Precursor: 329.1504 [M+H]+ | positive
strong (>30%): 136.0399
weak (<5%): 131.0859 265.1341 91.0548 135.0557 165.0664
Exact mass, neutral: 328.1423. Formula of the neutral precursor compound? C18H20N2O4. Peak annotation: 136.0399 C7H6NO2+. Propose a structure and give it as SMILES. CCC(CNC(=O)c1cccn(C)c1=O)(C(=O)O)c1ccccc1. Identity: 2-{[(1-methyl-2-oxo-1,2-dihydropyridin-3-yl)formamido]methyl}-2-phenylbutanoic acid. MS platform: Bruker timsTOF Pro 2. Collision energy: 40 eV. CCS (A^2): 173.3.
